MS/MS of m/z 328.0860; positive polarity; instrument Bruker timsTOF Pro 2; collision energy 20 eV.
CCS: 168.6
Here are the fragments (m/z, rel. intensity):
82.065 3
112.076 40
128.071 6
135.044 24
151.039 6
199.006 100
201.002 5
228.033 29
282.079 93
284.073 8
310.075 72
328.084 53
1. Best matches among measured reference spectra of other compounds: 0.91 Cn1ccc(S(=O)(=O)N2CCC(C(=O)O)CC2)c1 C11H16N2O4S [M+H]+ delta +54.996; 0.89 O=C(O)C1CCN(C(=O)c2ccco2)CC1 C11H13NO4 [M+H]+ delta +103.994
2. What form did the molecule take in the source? [M+H]+
3. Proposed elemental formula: C14H17NO6S
4. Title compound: 1-(2,3-dihydro-1,4-benzodioxine-6-sulfonyl)piperidine-4-carboxylic acid
5. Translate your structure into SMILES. O=C(O)C1CCN(S(=O)(=O)c2ccc3c(c2)OCCO3)CC1
